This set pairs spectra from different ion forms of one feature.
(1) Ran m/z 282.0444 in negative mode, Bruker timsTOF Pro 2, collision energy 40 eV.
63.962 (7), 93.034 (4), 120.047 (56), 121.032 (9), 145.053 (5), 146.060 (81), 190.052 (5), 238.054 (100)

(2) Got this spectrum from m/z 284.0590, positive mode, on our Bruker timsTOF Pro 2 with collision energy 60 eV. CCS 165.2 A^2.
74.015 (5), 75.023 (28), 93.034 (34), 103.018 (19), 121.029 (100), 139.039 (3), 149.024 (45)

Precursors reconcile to 283.0517 from 282.0444 as [M-H]-, 283.0517 from 284.0590 as [M+H]+.
MolecularFormula: C12H13NO5S. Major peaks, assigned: from the [M+H]+ precursor, 149.024 C8H5O3+; 121.029 C7H5O2+; 103.018 C7H3O+; 93.034 C6H5O+; 75.023 C6H3+. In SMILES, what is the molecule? O=C(O)c1ccc(C(=O)NC2CCS(=O)(=O)C2)cc1.
